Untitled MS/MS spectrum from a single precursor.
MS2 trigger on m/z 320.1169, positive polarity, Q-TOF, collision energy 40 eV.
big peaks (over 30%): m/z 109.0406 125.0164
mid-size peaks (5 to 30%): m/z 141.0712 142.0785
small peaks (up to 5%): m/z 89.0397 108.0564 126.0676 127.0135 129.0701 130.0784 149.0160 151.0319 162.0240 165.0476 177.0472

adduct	[M+H]+
formula	C16H18ClN3O2
smiles	Cc1cc(C(=O)NC2(Cc3ccc(Cl)cc3)CCOC2)[nH]n1
name	N-{3-[(4-chlorophenyl)methyl]oxolan-3-yl}-3-methyl-1H-pyrazole-5-carboxamide
